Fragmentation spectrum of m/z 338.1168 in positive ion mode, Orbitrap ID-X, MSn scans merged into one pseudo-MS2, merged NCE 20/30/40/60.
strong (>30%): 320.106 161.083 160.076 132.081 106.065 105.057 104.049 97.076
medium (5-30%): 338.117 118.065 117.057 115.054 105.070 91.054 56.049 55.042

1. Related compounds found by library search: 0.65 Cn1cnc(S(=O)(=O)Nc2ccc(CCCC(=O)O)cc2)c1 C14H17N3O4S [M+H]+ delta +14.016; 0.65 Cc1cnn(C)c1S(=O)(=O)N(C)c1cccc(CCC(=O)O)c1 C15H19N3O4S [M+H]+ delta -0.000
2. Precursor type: [M+H]+
3. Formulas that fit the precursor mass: C15H19N3O4S (-0.3 ppm), C10H17ClF5N5 (+0.8 ppm), C17H20ClNO4 (+4.3 ppm), C15H22ClF2NOS (+4.9 ppm); 36 CHNOPSFCl formulas within 5 ppm
4. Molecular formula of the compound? C15H19N3O4S
5. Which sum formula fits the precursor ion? C15H20N3O4S+
6. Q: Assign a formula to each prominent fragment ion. 320.106 C15H18N3O3S+; 161.083 C10H11NO+; 160.076 C10H10NO+; 132.081 C9H10N+; 97.076 C5H9N2+
7. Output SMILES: Cc1cnn(C)c1S(=O)(=O)Nc1ccc(CCCC(=O)O)cc1
